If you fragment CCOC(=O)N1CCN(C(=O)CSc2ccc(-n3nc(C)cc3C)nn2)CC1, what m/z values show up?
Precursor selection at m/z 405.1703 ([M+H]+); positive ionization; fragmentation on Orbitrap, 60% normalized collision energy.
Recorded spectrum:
mass_to_charge: [219.0701, 97.0760, 247.0650, 192.0590, 191.0640, 175.0980, 191.0496, 158.0712, 95.9902, 113.0293, 147.0917]
i: [1.00, 0.15, 0.15, 0.14, 0.06, 0.04, 0.03, 0.03, 0.03, 0.02, 0.02]
ion: ["C10H11N4S+", "C5H9N2+", "C11H11N4OS+", "C9H10N3S+", null, "C9H11N4+", null, "C9H8N3+", "C4H2NS+", "C5H7NS+", null]
